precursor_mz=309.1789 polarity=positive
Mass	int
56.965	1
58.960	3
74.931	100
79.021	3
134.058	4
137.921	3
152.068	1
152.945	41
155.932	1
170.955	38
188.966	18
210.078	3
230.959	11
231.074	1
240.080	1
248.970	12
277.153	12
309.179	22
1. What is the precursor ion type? [M+Na]+
2. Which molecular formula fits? C14H26N2O4
3. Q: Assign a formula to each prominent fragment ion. 277.153 C13H22N2NaO3+; 134.058 C6H9NNaO+
4. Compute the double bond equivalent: 3
5. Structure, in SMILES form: CCC(CC)(CNC(=O)N1CCC(C)(C(=O)O)C1)OC
6. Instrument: Orbitrap ID-X, MSn scans merged into one pseudo-MS2
7. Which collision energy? merged NCE 20/30/40/60
